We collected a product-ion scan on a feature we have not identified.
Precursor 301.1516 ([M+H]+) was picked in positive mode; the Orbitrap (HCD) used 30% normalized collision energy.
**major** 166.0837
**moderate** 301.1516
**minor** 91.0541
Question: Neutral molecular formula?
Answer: C15H19F3N2O
Question: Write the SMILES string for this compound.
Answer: c1(CNC(=O)CN2CCC(C(F)(F)F)CC2)ccccc1
